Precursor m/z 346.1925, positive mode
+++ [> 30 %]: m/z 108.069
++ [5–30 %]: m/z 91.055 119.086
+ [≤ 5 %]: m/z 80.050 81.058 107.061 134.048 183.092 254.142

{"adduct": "[M+H]+", "neutral_mass": "345.1841", "candidate_formulas": "C11H28FN5O4S (+1.8 ppm), C22H23N3O (+3.2 ppm), C11H23N9O4 (-6.0 ppm); 36 CHNOPSFCl formulas within 10 ppm", "formula": "C22H23N3O", "fragments": "119.086 C9H11+; 108.069 C6H8N2+; 107.061 C6H7N2+; 91.055 C7H7+", "diagnostic_ions": "91.055 = benzyl/tropylium", "name": "2-phenyl-N-(4-{[(pyridin-2-yl)methyl]amino}phenyl)butanamide", "smiles": "CCC(C(=O)Nc1ccc(NCc2ccccn2)cc1)c1ccccc1", "instrument": "Bruker timsTOF Pro 2", "collision_energy": "40 eV", "ccs": "198.1"}
